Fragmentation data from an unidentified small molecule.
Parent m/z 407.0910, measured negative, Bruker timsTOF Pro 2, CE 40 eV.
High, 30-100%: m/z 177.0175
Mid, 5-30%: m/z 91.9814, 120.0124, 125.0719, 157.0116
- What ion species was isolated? [M-H]-
- Which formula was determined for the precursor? C19H20FN2O3S2-
- Can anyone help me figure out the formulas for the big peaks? 157.0116 C10H5S-, 125.0719 C6H9N2O-, 120.0124 C3H6NO2S-, 91.9814 CH2NO2S-
- Looking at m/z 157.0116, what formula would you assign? C10H5S-
- Assign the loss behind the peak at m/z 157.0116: C9H15FN2O3S
- Neutral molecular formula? C19H21FN2O3S2
- Ring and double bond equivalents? 10
- Structure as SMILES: O=C(NC(CN1CCCS1(=O)=O)C1CC1)c1ccc(-c2ccccc2F)s1
